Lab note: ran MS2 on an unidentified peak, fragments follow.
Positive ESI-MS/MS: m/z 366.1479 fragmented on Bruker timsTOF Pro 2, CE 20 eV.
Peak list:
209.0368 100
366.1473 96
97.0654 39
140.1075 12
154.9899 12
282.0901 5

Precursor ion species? [M+H]+
Candidate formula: C19H24ClNO4
Q: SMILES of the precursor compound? C(=O)(c1ccc(OC2CCC2)cc1Cl)N1CCOC2(CCCOC2)C1
